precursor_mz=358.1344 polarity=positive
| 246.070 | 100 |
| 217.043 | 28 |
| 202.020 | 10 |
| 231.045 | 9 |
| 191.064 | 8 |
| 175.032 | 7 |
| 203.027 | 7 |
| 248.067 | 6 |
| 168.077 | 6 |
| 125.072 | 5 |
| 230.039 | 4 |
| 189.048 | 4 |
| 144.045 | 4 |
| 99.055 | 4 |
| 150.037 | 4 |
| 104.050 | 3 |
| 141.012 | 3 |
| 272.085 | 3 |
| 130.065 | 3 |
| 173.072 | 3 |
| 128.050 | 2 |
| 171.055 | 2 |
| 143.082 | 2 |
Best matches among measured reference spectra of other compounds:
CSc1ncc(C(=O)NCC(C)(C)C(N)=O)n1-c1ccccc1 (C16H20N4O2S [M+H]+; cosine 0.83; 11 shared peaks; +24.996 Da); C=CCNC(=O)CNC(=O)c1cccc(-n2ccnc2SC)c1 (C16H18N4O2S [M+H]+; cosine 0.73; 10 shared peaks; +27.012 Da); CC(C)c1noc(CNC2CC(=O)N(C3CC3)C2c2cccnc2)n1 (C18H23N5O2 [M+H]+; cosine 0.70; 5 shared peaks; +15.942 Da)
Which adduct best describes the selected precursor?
[M+H]+
Neutral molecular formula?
C17H19N5O2S
Assigned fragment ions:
246.070 C12H12N3OS+, 217.043 C11H9N2OS+, 203.027 C10H7N2OS+, 191.064 C10H11N2S+, 175.032 C9H7N2S+
Index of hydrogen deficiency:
11
Substructures:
amide, urea, thioether, benzene ring, imidazole
Tentative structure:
CSc1ncc(C(=O)N2CC(N3CCNC3=O)C2)n1-c1ccccc1
Instrument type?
Bruker timsTOF Pro 2
Which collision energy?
40 eV
CCS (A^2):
182.1
